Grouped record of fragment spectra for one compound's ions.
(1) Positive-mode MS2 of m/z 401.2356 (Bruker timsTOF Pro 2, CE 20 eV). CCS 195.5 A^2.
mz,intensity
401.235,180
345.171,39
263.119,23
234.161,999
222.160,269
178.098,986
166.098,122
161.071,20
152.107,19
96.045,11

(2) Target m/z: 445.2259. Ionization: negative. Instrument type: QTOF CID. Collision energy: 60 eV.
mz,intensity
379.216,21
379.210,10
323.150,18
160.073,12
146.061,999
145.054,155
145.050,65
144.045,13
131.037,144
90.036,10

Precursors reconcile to 400.2283 from 401.2356 as [M+H]+, 400.2277 from 445.2259 as [M+HCOO]-.
Q: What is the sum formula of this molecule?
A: C22H29FN4O2
Q: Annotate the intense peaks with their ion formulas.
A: from the [M+HCOO]- precursor, 146.061 C9H8NO-
Q: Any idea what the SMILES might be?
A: CC(C(=O)NCC1CC(=O)N(C(C)(C)C)C1c1cnn(C)c1)c1ccccc1F
